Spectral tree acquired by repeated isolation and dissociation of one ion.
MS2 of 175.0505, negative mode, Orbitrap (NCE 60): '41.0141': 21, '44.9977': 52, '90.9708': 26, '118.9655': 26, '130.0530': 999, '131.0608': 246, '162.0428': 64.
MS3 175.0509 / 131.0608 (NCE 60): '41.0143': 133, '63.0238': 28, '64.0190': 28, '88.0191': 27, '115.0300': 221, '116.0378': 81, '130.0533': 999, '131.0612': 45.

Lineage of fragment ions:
C9H7N2O2-, minus CO2 gives C8H7N2-
adduct	[M-H]-
formula	C9H8N2O2
smiles	O=C(O)Cc1ccc2nc[nH]c2c1
